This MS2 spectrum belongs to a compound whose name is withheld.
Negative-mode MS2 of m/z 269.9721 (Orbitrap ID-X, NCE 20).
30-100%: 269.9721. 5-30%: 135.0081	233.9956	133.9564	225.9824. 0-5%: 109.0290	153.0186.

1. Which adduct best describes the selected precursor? [M-H]-
2. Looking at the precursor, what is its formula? C11H6Cl2NO3-
3. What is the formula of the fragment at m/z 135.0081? C7H3O3-
4. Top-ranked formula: C11H7Cl2NO3
5. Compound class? Organic oxygen compounds / Organooxygen compounds
6. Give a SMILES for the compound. O=C(c1cc(Cl)c(Cl)[nH]1)c1c(O)cccc1O
7. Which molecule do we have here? Pyoluteorin
8. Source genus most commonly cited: Pseudomonas
